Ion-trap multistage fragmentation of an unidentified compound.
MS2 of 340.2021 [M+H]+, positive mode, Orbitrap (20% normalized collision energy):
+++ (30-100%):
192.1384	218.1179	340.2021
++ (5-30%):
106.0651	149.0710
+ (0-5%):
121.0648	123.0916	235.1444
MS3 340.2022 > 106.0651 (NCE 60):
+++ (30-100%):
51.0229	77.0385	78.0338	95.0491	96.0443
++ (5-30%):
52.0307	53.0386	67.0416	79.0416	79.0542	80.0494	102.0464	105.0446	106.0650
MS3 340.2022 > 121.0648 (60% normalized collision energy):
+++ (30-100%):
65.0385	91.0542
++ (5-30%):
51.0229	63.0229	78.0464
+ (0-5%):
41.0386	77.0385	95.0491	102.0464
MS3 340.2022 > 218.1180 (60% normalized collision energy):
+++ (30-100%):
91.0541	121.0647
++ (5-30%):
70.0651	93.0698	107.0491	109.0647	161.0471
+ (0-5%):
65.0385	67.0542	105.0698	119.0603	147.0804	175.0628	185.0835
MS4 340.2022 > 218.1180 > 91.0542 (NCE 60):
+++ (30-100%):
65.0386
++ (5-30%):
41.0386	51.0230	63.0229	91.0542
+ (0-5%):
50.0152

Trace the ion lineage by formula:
C20H26N3O2+ -(C13H18N2O2)-> C7H8N+
C20H26N3O2+ -(C12H17N3O)-> C8H9O+
C20H26N3O2+ -(C7H10N2)-> C13H16NO2+ -(C6H9NO2)-> C7H7+
{"formula": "C20H25N3O2", "smiles": "COc1ccccc1CC1CCCN1C(=O)NCCc1cccnc1"}
